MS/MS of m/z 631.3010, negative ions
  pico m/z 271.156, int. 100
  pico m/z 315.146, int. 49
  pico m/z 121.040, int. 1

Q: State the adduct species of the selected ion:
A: [2M-H]-
Q: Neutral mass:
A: 316.1535
Q: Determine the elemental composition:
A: C16H20N4O3
Q: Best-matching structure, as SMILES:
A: Cn1cc(C(NC(=O)c2cccc(C(=O)O)n2)C(C)(C)C)cn1
Q: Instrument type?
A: Bruker timsTOF Pro 2
Q: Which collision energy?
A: 40 eV
Q: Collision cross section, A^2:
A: 245.5
